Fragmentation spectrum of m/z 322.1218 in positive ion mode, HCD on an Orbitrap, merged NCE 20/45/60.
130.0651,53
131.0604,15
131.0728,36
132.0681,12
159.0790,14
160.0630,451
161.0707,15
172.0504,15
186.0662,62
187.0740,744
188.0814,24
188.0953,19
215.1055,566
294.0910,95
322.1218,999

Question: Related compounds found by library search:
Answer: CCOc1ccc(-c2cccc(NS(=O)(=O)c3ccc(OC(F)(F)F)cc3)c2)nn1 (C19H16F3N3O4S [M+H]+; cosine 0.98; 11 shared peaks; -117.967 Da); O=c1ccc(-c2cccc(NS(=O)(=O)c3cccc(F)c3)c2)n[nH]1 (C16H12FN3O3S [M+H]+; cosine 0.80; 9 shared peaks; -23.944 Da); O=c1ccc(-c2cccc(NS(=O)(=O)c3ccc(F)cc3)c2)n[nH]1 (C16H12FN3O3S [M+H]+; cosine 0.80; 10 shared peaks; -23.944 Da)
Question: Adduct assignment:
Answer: [M+H]+
Question: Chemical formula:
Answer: C15H19N3O3S
Question: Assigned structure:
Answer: CCCS(=O)(=O)Nc1cccc(-c2ccc(OCC)nn2)c1
